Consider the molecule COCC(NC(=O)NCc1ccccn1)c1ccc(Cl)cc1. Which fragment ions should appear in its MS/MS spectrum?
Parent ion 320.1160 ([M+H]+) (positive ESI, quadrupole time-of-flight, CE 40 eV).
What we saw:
Dominant [above 30% of base peak] | 92.0499 [C6H6N+]; 109.0765 [C6H9N2+]
Intermediate [5-30%] | 134.0731; 135.0557 [C7H7N2O+]; 137.0159 [C8H6Cl+]; 169.0421 [C9H10ClO+]
Minor [below 5%] | 105.0704 [C8H9+]; 139.0312 [C8H8Cl+]
CCS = 177.6
